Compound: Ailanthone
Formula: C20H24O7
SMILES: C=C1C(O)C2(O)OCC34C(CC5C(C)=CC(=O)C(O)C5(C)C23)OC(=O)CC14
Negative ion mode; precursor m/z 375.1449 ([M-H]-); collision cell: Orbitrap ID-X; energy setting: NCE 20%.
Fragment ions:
High [>30%]: [301.1433 375.1438]
Mid [5-30%]: [151.0760]
Low [<5%]: [283.1328 287.1279]
